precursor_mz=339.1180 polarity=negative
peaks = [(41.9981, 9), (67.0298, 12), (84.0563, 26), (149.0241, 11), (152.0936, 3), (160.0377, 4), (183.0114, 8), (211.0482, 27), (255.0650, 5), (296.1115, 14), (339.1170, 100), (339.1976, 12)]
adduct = [M-H]-
formula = C14H15F3N6O
fragments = 296.1115 C13H13F3N5-; 160.0377 C7H5F3N-; 152.0936 C6H10N5-; 41.9981 CNO-
smiles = NCCNc1ncc(C(N)=O)c(Nc2cccc(C(F)(F)F)c2)n1
name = Syk Inhibitor II
instrument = Orbitrap ID-X, MSn scans merged into one pseudo-MS2
collision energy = merged NCE 20/40/45/60
